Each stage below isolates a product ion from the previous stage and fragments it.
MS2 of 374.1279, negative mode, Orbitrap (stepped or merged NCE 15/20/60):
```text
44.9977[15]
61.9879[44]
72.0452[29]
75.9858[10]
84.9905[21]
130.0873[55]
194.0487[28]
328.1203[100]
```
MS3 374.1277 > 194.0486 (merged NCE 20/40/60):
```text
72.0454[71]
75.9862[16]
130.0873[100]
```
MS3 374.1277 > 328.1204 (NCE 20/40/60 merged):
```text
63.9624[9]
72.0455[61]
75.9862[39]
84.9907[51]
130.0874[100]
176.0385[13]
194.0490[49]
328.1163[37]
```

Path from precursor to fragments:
C16H24NO7S- -(C10H12O3)-> C6H12NO4S-
C16H24NO7S- -(CH2O2)-> C15H22NO5S-
ADDUCT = [M+HCOO]-
FORMULA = C15H23NO5S
SMILES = COc1ccc(CCS(=O)(=O)NCC2(O)CCOCC2)cc1
